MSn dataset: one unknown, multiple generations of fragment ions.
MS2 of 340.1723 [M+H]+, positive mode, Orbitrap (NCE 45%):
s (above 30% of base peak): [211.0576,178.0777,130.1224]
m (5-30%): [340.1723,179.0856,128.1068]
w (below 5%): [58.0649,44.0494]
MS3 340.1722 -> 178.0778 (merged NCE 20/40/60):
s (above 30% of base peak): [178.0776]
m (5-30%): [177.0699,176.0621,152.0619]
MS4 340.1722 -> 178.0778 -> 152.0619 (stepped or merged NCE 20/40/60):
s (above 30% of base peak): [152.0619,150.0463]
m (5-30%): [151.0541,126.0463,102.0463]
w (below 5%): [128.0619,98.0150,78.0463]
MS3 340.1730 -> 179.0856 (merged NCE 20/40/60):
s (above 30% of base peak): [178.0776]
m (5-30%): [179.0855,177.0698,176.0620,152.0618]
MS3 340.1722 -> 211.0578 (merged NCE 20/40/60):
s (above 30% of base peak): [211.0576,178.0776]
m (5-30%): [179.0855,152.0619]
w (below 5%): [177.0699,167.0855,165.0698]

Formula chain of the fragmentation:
C21H26NOS+ -(C7H16NOS)-> C14H10+ -(C2H2)-> C12H8+
C21H26NOS+ -(C7H15NOS)-> C14H11+
C21H26NOS+ -(C7H15NO)-> C14H11S+
{"formula": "C21H25NOS", "smiles": "CN1CCCC(OC2c3ccccc3CSc3ccccc32)CC1", "name": "4-(6,11-dihydrodibenzo[b,e]thiepin-11-yloxy)-1-methylazepane"}
